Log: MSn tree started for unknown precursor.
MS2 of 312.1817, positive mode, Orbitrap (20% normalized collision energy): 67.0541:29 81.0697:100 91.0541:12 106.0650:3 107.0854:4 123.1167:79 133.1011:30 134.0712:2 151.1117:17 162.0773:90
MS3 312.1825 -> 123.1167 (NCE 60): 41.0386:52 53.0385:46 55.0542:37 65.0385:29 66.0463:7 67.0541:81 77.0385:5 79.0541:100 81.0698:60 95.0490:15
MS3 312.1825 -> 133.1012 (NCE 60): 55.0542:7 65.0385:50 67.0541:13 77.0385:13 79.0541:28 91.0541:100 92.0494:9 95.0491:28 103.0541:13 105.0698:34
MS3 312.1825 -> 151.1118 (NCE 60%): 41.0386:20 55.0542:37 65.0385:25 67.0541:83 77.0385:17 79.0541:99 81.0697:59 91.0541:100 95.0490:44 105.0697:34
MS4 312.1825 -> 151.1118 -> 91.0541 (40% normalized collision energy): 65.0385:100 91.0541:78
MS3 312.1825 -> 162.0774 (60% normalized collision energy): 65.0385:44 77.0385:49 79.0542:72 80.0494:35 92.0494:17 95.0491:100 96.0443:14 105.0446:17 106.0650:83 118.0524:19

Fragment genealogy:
C17H22N5O+ -(C8H7N5O)-> C9H15+
C17H22N5O+ -(C7H9N5O)-> C10H13+
C17H22N5O+ -(C7H7N5)-> C10H15O+ -(C3H8O)-> C7H7+
C17H22N5O+ -(C10H14O)-> C7H8N5+
1. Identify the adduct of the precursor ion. [M+H]+
2. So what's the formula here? C17H21N5O
3. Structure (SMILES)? O=C(Nc1ccccc1-c1nn[nH]n1)C1CCC(C2CC2)CC1
